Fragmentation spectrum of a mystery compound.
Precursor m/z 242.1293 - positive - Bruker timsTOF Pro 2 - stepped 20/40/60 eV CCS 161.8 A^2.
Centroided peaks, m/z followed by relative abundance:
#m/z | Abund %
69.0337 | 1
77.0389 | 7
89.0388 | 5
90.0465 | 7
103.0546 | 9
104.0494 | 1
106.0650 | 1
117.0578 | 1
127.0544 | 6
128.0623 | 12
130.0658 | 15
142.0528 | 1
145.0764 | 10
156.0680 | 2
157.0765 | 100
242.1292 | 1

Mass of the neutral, [M+H]+ basis: 242.1293 - 1.0073 = 241.1220 Da
10 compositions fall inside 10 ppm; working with C14H15N3O (+2.1 ppm; RDBE 9).
Key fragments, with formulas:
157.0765 C10H9N2+, loss of C4H7NO
145.0764 C9H9N2+, loss of C5H7NO
130.0658 C9H8N+, loss of C5H8N2O
90.0465 C7H6+, loss of C7H10N3O
89.0388 C7H5+, loss of C7H11N3O
77.0389 C6H5+, loss of C8H11N3O; phenyl
Each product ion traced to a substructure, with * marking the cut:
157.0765 *Cc1ccc(-n2cccn2)cc1
145.0764 *c1ccc(-n2cccn2)cc1
90.0465 *Cc1ccc(*)cc1
89.0388 *Cc1ccc(*)cc1
Our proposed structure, O=C(NCc1ccc(-n2cccn2)cc1)C1CC1, matches the formula C14H15N3O.
